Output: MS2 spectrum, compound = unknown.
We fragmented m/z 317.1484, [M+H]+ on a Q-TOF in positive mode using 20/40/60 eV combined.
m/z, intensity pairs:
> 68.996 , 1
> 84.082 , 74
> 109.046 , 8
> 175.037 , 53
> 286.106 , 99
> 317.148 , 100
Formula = C15H19F3N2O2
Smiles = CNC1CCCN(C(=O)Cc2ccc(OC(F)(F)F)cc2)C1
